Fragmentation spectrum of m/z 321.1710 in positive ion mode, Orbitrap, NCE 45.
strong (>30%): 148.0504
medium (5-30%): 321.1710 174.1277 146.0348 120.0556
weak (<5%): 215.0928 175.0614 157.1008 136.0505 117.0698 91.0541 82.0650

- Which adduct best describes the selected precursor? [M+H]+
- What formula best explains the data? C19H20N4O
- Major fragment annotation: 174.1277 C12H16N+; 148.0504 C7H6N3O+; 146.0348 C7H4N3O+; 120.0556 C6H6N3+; 91.0541 C7H7+
- Notes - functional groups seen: amide; benzene ring; pyridine; piperidine; imidazole
- Molecular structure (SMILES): CC1CN(C(=O)c2cnc3nc[nH]c3c2)CCC1c1ccccc1
